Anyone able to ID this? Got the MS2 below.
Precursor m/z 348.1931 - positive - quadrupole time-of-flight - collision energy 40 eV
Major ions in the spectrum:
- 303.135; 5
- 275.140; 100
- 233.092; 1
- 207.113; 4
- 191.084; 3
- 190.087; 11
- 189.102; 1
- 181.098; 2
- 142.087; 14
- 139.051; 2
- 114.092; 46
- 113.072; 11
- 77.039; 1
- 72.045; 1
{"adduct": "[M+H]+", "neutral_mass": "347.1845", "precursor_ion": "C18H26N3O4+", "fragments": "303.135 C16H19N2O4+, 275.140 C15H19N2O3+, 207.113 C11H15N2O2+, 190.087 C11H12NO2+, 142.087 C7H12NO2+, 114.092 C6H12NO+, 113.072 C5H9N2O+", "neutral_losses": "C2H7N (dimethylamine or ethylamine) to 303.135", "formula": "C18H25N3O4", "rdbe": "8", "groups": "amide; carbamate; benzene ring; piperazine", "smiles": "CCNC(=O)CCCC(=O)N1CCN(C(=O)Oc2ccccc2)CC1"}
